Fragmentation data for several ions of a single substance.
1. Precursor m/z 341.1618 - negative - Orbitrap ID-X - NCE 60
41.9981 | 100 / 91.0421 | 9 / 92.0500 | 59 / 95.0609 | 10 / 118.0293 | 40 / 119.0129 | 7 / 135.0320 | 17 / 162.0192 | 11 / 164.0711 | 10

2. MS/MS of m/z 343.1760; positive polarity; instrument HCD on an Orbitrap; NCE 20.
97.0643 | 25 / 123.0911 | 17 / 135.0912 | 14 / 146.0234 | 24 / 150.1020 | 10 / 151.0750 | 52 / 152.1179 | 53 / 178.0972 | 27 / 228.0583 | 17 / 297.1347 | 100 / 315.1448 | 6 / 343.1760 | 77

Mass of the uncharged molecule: 342.1691 from 341.1618 as [M-H]-, 342.1687 from 343.1760 as [M+H]+.
{"formula": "C18H22N4O3", "fragments": "from the [M+H]+ precursor, 297.1347 C16H17N4O2+; 178.0972 C9H12N3O+; 152.1179 C8H14N3+; 151.0750 C9H11O2+; 146.0234 C8H4NO2+", "smiles": "CCOC(=O)c1ccc(NC(=O)N2CCC(c3cnn(C)c3)C2)cc1"}
